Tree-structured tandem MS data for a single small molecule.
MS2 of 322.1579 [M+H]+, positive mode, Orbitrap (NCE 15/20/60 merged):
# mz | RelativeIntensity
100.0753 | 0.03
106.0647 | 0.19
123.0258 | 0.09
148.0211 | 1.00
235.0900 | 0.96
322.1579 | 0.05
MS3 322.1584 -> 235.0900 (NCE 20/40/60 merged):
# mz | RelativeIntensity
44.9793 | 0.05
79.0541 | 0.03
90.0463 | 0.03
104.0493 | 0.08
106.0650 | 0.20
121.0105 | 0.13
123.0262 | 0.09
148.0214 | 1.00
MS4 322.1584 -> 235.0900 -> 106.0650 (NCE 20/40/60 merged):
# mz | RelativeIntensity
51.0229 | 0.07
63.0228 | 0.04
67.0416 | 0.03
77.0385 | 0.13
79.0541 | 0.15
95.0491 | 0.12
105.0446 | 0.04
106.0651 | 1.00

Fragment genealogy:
C16H24N3O2S+ -(C4H9NO)-> C12H15N2OS+ -(C5H7NOS)-> C7H8N+
Provide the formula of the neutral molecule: C16H23N3O2S. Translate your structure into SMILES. CCCC(=O)NC(=S)Nc1ccc(CN2CCOCC2)cc1.
